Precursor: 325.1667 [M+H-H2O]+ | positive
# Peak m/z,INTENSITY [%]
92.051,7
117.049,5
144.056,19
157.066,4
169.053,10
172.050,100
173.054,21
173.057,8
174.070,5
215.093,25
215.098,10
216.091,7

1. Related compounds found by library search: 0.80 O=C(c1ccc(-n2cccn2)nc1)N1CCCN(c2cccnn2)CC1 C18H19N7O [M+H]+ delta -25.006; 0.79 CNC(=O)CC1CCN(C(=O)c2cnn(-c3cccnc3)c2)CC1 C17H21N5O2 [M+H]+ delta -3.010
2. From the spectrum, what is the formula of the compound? C18H22N4O3
3. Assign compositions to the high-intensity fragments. 215.093 C11H11N4O+; 172.050 C9H6N3O+; 144.056 C8H6N3+
4. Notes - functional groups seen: amide, alcohol, benzene ring, morpholine
5. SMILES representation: O=C(c1ccc(-c2ncn[nH]2)cc1)N1CCOCC1C1CCCC1O
6. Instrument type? Bruker timsTOF Pro 2
7. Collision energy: 40 eV
8. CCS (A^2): 178.0
